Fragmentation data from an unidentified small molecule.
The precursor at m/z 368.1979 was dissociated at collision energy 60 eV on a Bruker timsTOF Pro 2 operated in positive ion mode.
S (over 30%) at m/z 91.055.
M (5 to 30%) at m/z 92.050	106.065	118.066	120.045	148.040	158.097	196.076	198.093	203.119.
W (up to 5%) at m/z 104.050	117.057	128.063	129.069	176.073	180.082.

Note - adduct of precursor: [M+H]+. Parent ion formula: C21H26N3O3+. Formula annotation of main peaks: 148.040 C8H6NO2+; 92.050 C6H6N+; 91.055 C7H7+. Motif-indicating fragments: 91.055 = benzyl/tropylium. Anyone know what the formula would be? C21H25N3O3. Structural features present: amide, tertiary amine, benzene ring. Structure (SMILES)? CCOc1ccccc1NC(=O)C(c1ccccc1)N1CC(C)(C(N)=O)C1.
